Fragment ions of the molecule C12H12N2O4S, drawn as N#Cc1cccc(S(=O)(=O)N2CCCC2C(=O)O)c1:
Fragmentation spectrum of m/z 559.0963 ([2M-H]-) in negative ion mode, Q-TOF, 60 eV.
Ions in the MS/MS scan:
102.0348 98
102.0374 15
165.9970 100
166.9960 10
